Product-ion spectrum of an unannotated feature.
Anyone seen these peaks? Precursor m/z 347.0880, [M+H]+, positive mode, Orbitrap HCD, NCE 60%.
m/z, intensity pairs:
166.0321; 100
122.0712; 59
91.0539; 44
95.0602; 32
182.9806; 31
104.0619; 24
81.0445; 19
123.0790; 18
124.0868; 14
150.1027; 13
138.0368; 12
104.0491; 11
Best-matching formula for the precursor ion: C17H19N2O2S2+. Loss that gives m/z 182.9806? C10H14NO. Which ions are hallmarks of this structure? 91.0539 = benzyl/tropylium. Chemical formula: C17H18N2O2S2. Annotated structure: COC(=O)c1c(NC(=S)NCc2ccccc2)sc2c1CCC2.
